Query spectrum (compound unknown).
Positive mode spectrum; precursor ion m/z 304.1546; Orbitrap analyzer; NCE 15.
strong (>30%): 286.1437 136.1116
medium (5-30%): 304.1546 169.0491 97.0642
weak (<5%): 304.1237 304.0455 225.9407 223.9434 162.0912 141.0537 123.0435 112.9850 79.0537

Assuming [M+H]+, what neutral mass results? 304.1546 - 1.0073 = 303.1473 Da.
Formula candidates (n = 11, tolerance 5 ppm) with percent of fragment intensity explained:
C17H21NO4 +0.9 ppm, 95%
C10H21N7O2S -1.4 ppm, 94%
C14H22FNO5 -2.9 ppm, 94%
The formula C17H21NO4 best accounts for the observed fragments, at +0.9 ppm and RDBE 8.
Here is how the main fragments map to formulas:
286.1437 C17H20NO3+, loss of water (H2O)
169.0491 C8H9O4+, loss of C9H13N
136.1116 C9H14N+, loss of C8H8O4
123.0435 C7H7O2+, loss of C10H15NO2
97.0642 C6H9O+, loss of C11H13NO3
79.0537 C6H7+, loss of C11H15NO4
Annotation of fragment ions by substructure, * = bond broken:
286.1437 *C(=O)C1C2CCC(O2)C1C(=O)Nc1c(C)cccc1CC
169.0491 *C(=O)C1C2CCC(O2)C1C(=O)O
136.1116 *Nc1c(C)cccc1CC
97.0642 *C1C2CCC(O2)C1*
It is 3-[(2-ethyl-6-methylanilino)carbonyl]-7-oxabicyclo[2.2.1]heptane-2-carboxylic acid, C17H21NO4; SMILES string CCc1cccc(C)c1NC(=O)C1C2CCC(O2)C1C(=O)O.
